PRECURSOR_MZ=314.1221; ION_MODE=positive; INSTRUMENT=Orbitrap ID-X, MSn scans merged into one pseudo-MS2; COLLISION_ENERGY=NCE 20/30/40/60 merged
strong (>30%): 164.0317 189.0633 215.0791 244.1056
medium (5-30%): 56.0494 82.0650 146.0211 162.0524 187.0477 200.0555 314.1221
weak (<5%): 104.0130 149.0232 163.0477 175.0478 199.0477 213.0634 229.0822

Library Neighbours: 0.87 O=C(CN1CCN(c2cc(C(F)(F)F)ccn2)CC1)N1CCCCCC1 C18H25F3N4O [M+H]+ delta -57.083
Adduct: [M+H]+
Neutral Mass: 313.1150
Candidate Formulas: C15H20FNO3S (+0.1 ppm), C13H14F3N5O (-0.7 ppm), C10H21ClFN5OS (+2.8 ppm), C12H21F2NO4S (-3.6 ppm), C14H19NO7 (-4.2 ppm); 18 CHNOPSFCl formulas within 5 ppm
Formula: C13H14F3N5O
Fragments: 244.1056 C11H13F3N3+; 215.0791 C10H10F3N2+; 213.0634 C10H8F3N2+; 189.0633 C8H8F3N2+; 187.0477 C8H6F3N2+; 146.0211 C6H3F3N+; 82.0650 C5H8N+; 56.0494 C3H6N+
Smiles: FC(F)(F)c1ccc(N2CCN(Cc3nnco3)CC2)nc1
Name: 1-[(1,3,4-oxadiazol-2-yl)methyl]-4-[5-(trifluoromethyl)pyridin-2-yl]piperazine
